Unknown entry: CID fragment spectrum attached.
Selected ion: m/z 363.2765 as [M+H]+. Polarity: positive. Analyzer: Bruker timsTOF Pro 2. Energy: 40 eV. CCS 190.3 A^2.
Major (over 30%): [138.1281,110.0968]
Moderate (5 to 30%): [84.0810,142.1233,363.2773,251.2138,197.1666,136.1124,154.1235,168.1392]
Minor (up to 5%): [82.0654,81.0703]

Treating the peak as [M+H]+ leaves a neutral of 363.2765 - 1.0073 = 362.2692 Da.
10 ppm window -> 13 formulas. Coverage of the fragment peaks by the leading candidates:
C13H34N10S +1.0 ppm, 100%
C20H34N4O2 +2.9 ppm, 100%
C15H32F2N8 -7.1 ppm, 100%
Tie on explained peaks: C20H34N4O2 vs C13H34N10S. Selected C20H34N4O2 at +2.9 ppm, RDBE 6.
Working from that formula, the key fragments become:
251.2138 C15H27N2O+, loss of C5H8N2O
142.1233 C8H16NO+, loss of C12H19N3O
138.1281 C9H16N+, loss of C11H19N3O2
110.0968 C7H12N+, loss of C13H23N3O2
84.0810 C5H10N+, loss of C15H25N3O2; tetrahydropyridinium (piperidine type)
Structure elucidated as CC(C)c1noc(C(NC2CCN(CC3CC3)CC2)C2CCOCC2)n1; its formula is C20H34N4O2.
